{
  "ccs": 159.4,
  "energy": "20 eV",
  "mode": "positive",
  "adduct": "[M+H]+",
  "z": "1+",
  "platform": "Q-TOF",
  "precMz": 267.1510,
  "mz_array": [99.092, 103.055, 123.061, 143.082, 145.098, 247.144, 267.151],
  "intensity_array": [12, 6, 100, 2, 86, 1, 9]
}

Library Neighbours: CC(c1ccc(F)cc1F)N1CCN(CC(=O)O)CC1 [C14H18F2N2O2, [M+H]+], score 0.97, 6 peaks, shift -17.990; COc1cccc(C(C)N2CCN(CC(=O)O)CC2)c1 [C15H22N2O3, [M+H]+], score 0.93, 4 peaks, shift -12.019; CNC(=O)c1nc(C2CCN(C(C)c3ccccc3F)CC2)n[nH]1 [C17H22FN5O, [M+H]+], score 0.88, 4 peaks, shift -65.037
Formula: C14H19FN2O2
Fragments: 145.098 C6H13N2O2+, 123.061 C8H8F+, 99.092 C5H11N2+
Smiles: CC(c1ccc(F)cc1)N1CCN(CC(=O)O)CC1
